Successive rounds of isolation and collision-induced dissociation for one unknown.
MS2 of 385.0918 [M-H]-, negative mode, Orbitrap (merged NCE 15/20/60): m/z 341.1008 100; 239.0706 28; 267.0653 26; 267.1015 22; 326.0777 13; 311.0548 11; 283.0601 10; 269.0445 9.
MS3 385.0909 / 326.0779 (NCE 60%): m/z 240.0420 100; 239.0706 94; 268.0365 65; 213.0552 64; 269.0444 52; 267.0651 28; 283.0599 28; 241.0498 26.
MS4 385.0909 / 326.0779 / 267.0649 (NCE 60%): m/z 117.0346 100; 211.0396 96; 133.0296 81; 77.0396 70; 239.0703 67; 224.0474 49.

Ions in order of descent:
C20H17O8-, minus C2H3O2 gives C18H14O6-, minus C2H3O2 gives C16H11O4-
State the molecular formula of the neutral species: C20H18O8
What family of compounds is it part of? Benzene and substituted derivatives / Biphenyls and derivatives
Structure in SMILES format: O1C(=O)C=C(c2c(OC)cc(-c3ccc(O)cc3)c(OC)c2O)C1CC(=O)O
Structure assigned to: Terphenolide
